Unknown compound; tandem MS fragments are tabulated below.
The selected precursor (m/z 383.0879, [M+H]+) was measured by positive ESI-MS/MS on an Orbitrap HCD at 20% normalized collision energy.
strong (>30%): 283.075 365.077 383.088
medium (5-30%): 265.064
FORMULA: C14H17F3N2O5S
SMILES: NS(=O)(=O)c1ccc(N2CCCC(OCC(F)(F)F)C2)c(C(=O)O)c1
